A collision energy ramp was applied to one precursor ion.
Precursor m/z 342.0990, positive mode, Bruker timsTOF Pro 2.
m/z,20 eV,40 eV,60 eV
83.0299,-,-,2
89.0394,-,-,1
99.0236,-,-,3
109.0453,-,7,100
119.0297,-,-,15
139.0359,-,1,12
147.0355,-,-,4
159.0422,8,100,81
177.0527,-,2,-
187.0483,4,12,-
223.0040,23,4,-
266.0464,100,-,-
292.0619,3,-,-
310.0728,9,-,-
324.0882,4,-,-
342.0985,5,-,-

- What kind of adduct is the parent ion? [M+H]+
- For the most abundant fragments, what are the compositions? 266.0464 C10H11F3NO2S+; 223.0040 C8H6F3O2S+; 159.0422 C8H6F3+; 139.0359 C8H5F2+; 119.0297 C8H4F+
- What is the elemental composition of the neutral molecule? C13H18F3NO4S
- SMILES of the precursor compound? COCC(O)CN(C)S(=O)(=O)c1ccc(C(F)(F)F)cc1C
